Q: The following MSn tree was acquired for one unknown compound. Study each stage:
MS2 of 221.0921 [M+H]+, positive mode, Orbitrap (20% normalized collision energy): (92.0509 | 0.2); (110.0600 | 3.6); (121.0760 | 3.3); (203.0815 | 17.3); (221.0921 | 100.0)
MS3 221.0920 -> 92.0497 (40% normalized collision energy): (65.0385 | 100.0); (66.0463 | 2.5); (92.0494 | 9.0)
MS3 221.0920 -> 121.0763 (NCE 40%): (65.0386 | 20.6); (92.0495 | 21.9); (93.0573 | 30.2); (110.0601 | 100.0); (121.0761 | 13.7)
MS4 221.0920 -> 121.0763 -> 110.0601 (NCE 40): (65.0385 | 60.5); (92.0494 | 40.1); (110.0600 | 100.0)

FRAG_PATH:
C11H13N2O3+ -(C5H7NO3)-> C6H6N+
C11H13N2O3+ -(C4H4O3)-> C7H9N2+
Question: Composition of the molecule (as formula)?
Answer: C11H12N2O3
Question: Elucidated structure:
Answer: O=C(O)C1CC(=O)N(Cc2ccccn2)C1
